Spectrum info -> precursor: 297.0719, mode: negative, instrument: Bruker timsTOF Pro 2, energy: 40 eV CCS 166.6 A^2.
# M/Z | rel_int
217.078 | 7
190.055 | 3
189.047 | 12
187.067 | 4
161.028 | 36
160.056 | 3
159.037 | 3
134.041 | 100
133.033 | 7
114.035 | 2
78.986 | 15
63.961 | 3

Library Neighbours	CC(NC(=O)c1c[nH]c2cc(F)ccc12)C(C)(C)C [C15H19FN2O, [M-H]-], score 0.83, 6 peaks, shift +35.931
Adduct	[M-H]-
Candidate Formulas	C21H11FO (-0.7 ppm), C13H15FN2O3S (+1.5 ppm), C9H14N8S2 (+3.0 ppm), C8H16ClFN6OS (+4.3 ppm), C21H14S (-8.2 ppm); 52 CHNOPSFCl formulas within 10 ppm
Formula	C13H15FN2O3S
Groups	amide, sulfone, benzene ring, indole, aryl fluoride
Smiles	CS(=O)(=O)CCCNC(=O)c1c[nH]c2ccc(F)cc12
